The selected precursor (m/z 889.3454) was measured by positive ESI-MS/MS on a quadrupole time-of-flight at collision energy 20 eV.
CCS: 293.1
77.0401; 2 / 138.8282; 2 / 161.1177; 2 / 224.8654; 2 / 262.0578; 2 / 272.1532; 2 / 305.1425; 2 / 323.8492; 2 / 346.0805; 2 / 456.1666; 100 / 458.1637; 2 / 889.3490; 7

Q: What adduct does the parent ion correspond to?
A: [2M+Na]+
Q: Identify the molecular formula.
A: C20H27N5O4S
Q: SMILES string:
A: Cc1c(C(=O)N2CC(C)OC(C)C2)nnn1-c1cccc2c1CCN(S(C)(=O)=O)C2
